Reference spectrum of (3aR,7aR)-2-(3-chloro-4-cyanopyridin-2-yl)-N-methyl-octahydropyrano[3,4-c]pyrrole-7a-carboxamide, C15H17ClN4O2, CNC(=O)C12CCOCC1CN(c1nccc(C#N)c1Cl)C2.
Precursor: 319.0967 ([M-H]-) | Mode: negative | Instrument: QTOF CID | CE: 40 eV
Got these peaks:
mz,intensity,formula
95.0507,29,C6H7O-
97.0658,310,C6H9O-
111.0327,33,
116.0252,172,C6H2N3-
118.0410,30,C6H4N3-
124.0778,33,C7H10NO-
126.0913,218,C7H12NO-
136.0765,52,C8H10NO-
138.0552,31,C7H8NO2-
152.0017,999,C6H3ClN3-
152.0711,53,C8H10NO2-
154.0872,22,C8H12NO2-
165.0103,35,
196.0883,111,C12H10N3-
208.0866,34,
232.0638,33,C12H11ClN3-
Collision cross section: 175.3
